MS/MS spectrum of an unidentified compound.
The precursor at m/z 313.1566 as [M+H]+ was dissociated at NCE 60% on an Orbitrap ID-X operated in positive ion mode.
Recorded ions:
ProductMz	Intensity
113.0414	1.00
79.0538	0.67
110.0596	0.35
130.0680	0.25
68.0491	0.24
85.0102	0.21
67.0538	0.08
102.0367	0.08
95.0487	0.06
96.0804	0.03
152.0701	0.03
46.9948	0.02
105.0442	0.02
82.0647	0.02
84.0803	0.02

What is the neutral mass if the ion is [M+H]+? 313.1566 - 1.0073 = 312.1493 Da.
formula_candidates=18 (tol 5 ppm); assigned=C15H24N2O3S; error=-4.6 ppm; rdbe=5
Observed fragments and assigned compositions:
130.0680 C6H12NS+, loss of C9H13NO3
113.0414 C6H9S+, loss of C9H16N2O3
110.0596 C6H8NO+, loss of C9H17NO2S
102.0367 C4H8NS+, loss of C11H17NO3
95.0487 C6H7O+, loss of C9H18N2O2S
85.0102 C4H5S+, loss of C11H20N2O3
79.0538 C6H7+, loss of C9H18N2O3S
68.0491 C4H6N+, loss of C11H19NO3S
67.0538 C5H7+, loss of C10H18N2O3S
Substructure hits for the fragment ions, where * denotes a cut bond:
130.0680 *NCC1(*)CCSCC1
113.0414 *CC1(*)CCSCC1
110.0596 *Cc1c(C)noc1C
85.0102 *CCSCC*
Conclusion: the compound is COC1(CNC(=O)CCc2c(C)noc2C)CCSCC1, formula C15H24N2O3S.
